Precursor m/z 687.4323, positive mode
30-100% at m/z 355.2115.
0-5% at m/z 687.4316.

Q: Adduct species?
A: [2M+Na]+
Q: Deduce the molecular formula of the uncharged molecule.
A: C18H28N4O2
Q: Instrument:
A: Bruker timsTOF Pro 2
Q: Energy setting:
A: 20/40/60 eV combined
Q: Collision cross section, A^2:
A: 265.3
